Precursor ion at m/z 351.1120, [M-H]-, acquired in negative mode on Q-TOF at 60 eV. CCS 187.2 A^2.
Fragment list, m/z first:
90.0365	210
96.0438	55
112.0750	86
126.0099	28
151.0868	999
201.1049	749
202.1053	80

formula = C17H21ClN2O4
smiles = C(=O)(Nc1ccc(Cl)c(C(=O)O)c1)C1CCCN(C(=O)CCC)C1
